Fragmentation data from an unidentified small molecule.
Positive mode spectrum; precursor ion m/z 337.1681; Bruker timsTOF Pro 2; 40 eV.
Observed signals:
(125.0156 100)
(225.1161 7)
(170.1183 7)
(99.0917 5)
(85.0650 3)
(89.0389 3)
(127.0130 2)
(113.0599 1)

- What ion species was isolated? [M+H]+
- Formula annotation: C18H25ClN2O2
- Structure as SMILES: c1cc(Cl)ccc1CN1CCCN(C(=O)C2CCCOC2)CC1
- Compound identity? 1-[(4-chlorophenyl)methyl]-4-(oxane-3-carbonyl)-1,4-diazepane
